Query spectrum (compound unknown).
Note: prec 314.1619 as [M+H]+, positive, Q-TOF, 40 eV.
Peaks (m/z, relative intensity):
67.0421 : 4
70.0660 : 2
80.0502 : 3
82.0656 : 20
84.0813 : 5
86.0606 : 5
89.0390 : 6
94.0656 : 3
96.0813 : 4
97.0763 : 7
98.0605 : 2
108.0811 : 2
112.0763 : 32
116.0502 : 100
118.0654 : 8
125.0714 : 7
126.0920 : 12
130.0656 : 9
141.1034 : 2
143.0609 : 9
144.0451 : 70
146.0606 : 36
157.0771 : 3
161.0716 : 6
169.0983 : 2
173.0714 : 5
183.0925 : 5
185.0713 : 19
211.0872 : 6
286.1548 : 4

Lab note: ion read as [M+H]+, so M = 314.1619 - 1.0073 = 313.1546 Da.
Candidates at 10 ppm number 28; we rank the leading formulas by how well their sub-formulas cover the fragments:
C16H19N5O2 +2.4 ppm, 99%
C11H20ClN9 +5.1 ppm, 80%
C13H20FN5O3 -1.3 ppm, 69%
C14H24N3O3P -2.9 ppm, 69%
C11H20ClN9 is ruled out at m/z 126.0920, a fragment that C16H19N5O2 explains as C7H12NO+.
Fragment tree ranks C16H19N5O2 first (+2.4 ppm, RDBE 10).
Assigned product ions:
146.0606 C9H8NO+, loss of C7H12N4O
144.0451 C9H6NO+, loss of C7H14N4O
130.0656 C9H8N+, loss of C7H12N4O2
126.0920 C7H12NO+, loss of C9H8N4O
118.0654 C8H8N+, loss of C8H12N4O2
116.0502 C8H6N+, loss of C8H14N4O2
112.0763 C6H10NO+, loss of C10H10N4O
97.0763 C5H9N2+, loss of C11H11N3O2
82.0656 C5H8N+, loss of C11H12N4O2
Answer: C16H19N5O2, CN1CCOC2CN(C(=O)c3ccccc3-n3ccnn3)CC21
